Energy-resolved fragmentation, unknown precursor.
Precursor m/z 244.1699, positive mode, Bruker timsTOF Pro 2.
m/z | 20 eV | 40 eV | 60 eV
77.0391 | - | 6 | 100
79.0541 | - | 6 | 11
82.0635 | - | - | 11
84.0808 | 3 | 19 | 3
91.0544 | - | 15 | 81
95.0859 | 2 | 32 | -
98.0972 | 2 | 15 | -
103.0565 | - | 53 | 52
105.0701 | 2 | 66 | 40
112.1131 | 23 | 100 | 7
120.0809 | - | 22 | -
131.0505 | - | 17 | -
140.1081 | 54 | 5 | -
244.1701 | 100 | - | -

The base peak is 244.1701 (C16H22NO+) when the collision energy is low and 77.0391 (C6H5+) when it is high.
{"adduct": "[M+H-NH3]+", "formula": "C16H24N2O", "smiles": "C1CCCN(C(=O)C(CN)c2ccccc2)CCC1"}
